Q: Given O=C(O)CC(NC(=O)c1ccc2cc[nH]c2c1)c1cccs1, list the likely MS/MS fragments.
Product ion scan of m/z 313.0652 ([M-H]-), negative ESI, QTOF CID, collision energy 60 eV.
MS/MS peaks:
m/z 116.051  100 = C8H6N- | 82.994  34 = C4H3S- | 116.046  22 | 114.033  19 = C8H4N- | 115.041  17 | 159.058  15 | 251.025  5
Ion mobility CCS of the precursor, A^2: 193.4
